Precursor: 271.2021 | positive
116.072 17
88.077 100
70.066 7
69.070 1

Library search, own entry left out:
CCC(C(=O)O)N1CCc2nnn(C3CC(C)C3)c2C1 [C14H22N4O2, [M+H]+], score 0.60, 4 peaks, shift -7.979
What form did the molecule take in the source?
[M+H]+
What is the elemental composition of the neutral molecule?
C14H26N2O3
For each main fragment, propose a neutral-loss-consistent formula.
116.072 C5H10NO2+; 88.077 C4H10NO+; 70.066 C4H8N+
In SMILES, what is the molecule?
CC1CCCC(NC(=O)CN(C)C(C)C(=O)O)C1C
MS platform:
Bruker timsTOF Pro 2
CE:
60 eV
Collision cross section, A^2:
171.3
